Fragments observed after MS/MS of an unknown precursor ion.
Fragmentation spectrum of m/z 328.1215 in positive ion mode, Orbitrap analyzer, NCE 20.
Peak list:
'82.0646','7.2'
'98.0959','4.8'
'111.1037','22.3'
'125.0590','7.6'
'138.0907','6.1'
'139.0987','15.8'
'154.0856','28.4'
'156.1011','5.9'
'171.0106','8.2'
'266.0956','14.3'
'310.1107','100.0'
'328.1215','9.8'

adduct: [M+H]+
formula: C15H21NO5S
smiles: COc1cccc(S(=O)(=O)N2CCC(CCC(=O)O)CC2)c1
